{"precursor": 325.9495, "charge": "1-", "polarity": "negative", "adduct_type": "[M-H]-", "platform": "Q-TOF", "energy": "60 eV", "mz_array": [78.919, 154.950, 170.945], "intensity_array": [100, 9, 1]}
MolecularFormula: C12H10BrNO3S
Report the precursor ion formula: C12H9BrNO3S-
Product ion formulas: 154.950 C6H4Br-; 78.919 Br-
Loss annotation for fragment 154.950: C6H5NO3S
Which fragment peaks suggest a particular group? 78.919 = bromide
Give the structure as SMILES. O=S(=O)(Nc1ccccc1O)c1ccc(Br)cc1
Best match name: 4-bromo-N-(2-hydroxyphenyl)benzene-1-sulfonamide
